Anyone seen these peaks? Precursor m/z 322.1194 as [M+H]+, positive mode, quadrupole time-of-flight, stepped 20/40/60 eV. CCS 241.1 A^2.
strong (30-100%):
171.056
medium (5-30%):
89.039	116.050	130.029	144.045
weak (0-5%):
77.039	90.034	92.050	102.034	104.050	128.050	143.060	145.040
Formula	C18H15N3O3
Smiles	Cc1ccc(C(=O)O)cc1NC(=O)c1ccccc1-n1cccn1
Name	4-methyl-3-[2-(1H-pyrazol-1-yl)benzamido]benzoic acid
